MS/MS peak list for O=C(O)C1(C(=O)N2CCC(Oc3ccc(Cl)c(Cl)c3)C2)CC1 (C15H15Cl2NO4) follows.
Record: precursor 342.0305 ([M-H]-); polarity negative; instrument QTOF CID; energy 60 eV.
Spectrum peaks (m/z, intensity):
89.003 -- 78, 124.980 -- 641, 160.956 -- 999
Collision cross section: 177.9
